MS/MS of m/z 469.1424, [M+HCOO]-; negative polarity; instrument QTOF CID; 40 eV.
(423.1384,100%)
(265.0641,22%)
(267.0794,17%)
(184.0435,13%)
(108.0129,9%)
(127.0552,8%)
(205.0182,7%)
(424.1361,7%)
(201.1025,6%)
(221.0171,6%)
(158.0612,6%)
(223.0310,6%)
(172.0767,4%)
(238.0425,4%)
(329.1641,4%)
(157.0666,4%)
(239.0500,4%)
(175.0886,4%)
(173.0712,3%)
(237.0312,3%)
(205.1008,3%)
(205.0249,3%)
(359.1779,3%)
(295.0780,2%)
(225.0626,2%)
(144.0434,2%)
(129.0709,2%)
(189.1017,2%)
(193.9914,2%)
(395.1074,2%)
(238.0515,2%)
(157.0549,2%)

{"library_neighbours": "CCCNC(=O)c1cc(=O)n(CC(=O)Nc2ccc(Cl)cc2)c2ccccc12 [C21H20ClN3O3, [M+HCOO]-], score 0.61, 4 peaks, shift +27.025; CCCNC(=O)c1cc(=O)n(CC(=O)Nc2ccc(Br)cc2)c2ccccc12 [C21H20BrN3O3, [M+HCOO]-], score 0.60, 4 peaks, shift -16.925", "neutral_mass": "424.1457", "formula": "C23H24N2O4S", "fragments": "423.1384 C23H23N2O4S-, 267.0794 C12H15N2O3S-, 265.0641 C12H13N2O3S-, 184.0435 C8H10NO2S-, 172.0767 C11H10NO-, 158.0612 C10H8NO-, 127.0552 C10H7-, 108.0129 C2H6NO2S-", "neutral_losses": "CH2O2 (formic acid from the adduct) to 423.1384", "groups": "amide, sulfonamide, benzene ring", "smiles": "CCNS(=O)(=O)c1cccc(C(=O)N2CC(OCc3cccc4ccccc34)C2)c1"}
